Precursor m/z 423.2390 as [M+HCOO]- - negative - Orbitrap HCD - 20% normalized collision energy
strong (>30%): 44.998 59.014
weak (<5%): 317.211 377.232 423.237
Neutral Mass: 378.2406
Candidate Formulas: C22H34O5 (+0.5 ppm), C20H36F2O2S (+1.0 ppm), C13H28F2N10O (-2.0 ppm), C19H35FO6 (-2.6 ppm); 16 CHNOPSFCl formulas within 5 ppm
Formula: C22H34O5
Fragments: 59.014 C2H3O2-, 44.998 CHO2-
Rdbe: 6
Np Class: Terpenoids > Diterpenoids
Name: vitexilactone
Smiles: CC(=O)OC1CC(C)C(O)(CCC2=CC(=O)OC2)C2(C)CCCC(C)(C)C12
Reported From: Vitex rotundifolia, Vitex agnus-castus, Vitex trifolia and 1 more
